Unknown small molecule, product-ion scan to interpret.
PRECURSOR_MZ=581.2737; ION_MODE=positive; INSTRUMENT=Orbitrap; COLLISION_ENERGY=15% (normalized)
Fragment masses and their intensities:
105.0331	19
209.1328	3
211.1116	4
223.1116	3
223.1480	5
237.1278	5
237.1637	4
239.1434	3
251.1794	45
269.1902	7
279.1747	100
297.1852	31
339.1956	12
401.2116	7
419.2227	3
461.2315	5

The [M+H]+ assignment implies a neutral mass of 581.2737 - 1.0073 = 580.2664 Da.
Note: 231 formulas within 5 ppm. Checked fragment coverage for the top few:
C27H41FN6O3S2 -0.2 ppm, 100%
C23H37F4N8O3P +0.3 ppm, 100%
C33H39F2N2O3P -0.4 ppm, 98%
C32H35F3N4O3 +0.5 ppm, 99%
C33H40O9 -1.4 ppm, 100%
Tied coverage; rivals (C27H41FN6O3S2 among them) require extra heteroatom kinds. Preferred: C33H40O9, -1.4 ppm, RDBE 14.
Proposed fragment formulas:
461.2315 C29H33O5+, loss of C4H8O4
419.2227 C27H31O4+, loss of C6H10O5
401.2116 C27H29O3+, loss of C6H12O6
339.1956 C22H27O3+, loss of C11H14O6
105.0331 C7H5O+, loss of C26H36O8; benzoyl
Here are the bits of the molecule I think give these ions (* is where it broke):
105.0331 *C(=O)c1ccccc1
Biosynthetic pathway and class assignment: Terpenoids; Diterpenoids; Lathyrane diterpenoids
Output: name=Euphorbia factor L7b; formula=C33H40O9; smiles=CC(=O)OCC1=CCC2C(C=C(C)C(=O)C3(OC(C)=O)CC(C)C(OC(=O)c4ccccc4)C3C1OC(C)=O)C2(C)C
